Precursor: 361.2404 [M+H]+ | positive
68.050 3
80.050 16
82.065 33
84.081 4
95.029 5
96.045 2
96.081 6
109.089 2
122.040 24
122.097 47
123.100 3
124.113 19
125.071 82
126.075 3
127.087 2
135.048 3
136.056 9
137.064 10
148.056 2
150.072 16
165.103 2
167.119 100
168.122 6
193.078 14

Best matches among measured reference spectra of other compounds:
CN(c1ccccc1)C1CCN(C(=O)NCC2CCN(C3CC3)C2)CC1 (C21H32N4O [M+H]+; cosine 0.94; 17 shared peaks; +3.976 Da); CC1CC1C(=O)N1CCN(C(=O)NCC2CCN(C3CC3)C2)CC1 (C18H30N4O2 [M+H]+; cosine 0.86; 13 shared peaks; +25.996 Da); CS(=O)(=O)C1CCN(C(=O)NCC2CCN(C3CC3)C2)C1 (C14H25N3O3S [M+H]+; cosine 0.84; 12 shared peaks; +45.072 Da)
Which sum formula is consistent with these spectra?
C20H29FN4O
Canonical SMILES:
C(=O)(NCC1CCN(C2CC2)C1)N1CCC(Nc2ccc(F)cc2)CC1
Instrument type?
Bruker timsTOF Pro 2
Collision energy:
60 eV
CCS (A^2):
195.0
